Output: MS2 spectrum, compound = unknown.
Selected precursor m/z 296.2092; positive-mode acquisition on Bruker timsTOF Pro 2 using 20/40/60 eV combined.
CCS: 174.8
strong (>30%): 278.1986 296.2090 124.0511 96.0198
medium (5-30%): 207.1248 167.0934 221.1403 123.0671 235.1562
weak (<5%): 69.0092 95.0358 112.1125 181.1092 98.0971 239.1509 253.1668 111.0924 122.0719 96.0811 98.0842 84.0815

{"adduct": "[M+H]+", "formula": "C14H25N5O2", "smiles": "CCn1ncc(C(=O)N2CCN(CC(C)(C)O)CC2C)n1", "name": "1-[4-(2-ethyl-2H-1,2,3-triazole-4-carbonyl)-3-methylpiperazin-1-yl]-2-methylpropan-2-ol"}
